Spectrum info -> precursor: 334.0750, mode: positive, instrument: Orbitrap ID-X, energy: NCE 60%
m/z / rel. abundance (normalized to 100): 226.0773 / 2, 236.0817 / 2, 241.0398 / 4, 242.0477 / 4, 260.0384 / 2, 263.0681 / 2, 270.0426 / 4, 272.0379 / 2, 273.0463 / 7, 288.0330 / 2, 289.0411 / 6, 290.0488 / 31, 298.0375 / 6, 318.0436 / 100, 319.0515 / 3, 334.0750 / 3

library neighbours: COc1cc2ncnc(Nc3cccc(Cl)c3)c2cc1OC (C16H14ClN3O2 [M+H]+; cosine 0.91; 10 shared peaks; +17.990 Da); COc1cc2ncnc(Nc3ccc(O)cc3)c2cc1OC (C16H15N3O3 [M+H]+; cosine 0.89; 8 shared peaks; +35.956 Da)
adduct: [M+H]+
neutral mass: 333.0680
formula: C16H13ClFN3O2
fragments: 319.0515 C15H11ClFN3O2+, 318.0436 C15H10ClFN3O2+, 298.0375 C15H9ClN3O2+, 290.0488 C14H10ClFN3O+, 270.0426 C14H9ClN3O+
class: Diazanaphthalenes / Benzodiazines
groups: methoxy; aniline nitrogen; benzene ring; pyrimidine; aryl fluoride; aryl chloride
smiles: COc1cc2ncnc(Nc3ccc(Cl)cc3F)c2cc1OC
